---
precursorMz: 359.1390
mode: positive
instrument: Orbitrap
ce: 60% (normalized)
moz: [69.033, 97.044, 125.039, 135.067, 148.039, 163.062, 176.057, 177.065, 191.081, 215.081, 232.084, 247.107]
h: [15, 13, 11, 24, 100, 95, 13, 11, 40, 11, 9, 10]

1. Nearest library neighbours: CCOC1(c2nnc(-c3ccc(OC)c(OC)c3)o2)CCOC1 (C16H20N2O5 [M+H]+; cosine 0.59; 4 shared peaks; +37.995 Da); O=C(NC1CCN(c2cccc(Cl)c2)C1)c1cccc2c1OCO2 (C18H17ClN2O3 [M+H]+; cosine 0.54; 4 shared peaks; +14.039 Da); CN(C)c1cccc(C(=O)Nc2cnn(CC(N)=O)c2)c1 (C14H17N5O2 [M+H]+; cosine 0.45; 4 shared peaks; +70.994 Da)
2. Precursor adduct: [M+H]+
3. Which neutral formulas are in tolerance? C9H17F3N8O4 (-2.1 ppm), C19H19FN2O4 (-3.2 ppm), C15H15FN8O2 (+4.3 ppm); 47 CHNOPSFCl formulas within 5 ppm
4. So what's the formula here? C19H19FN2O4
5. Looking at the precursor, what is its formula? C19H20FN2O4+
6. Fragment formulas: 191.081 C10H11N2O2+; 177.065 C9H9N2O2+; 176.057 C9H8N2O2+; 163.062 C9H9NO2+; 148.039 C8H6NO2+; 135.067 C8H9NO+; 97.044 C6H6F+; 69.033 C4H5O+
7. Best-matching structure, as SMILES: COc1ccc(NC(=O)COc2ccccc2F)cc1N1CCCC1=O
